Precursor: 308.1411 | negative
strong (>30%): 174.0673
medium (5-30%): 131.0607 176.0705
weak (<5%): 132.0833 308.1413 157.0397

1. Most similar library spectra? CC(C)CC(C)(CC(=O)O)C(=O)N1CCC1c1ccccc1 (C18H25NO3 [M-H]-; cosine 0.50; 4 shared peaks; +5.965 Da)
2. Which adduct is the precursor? [M-H]-
3. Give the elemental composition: C18H19N3O2
4. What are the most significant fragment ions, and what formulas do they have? 176.0705 C10H10NO2-; 174.0673 C9H8N3O-; 131.0607 C8H7N2-
5. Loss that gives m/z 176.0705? C8H8N2
6. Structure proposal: C(NC(=O)NC(CO)Cc1ccccc1)c1cccc(C#N)c1
7. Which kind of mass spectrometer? Bruker timsTOF Pro 2
8. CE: 20 eV
9. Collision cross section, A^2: 178.1
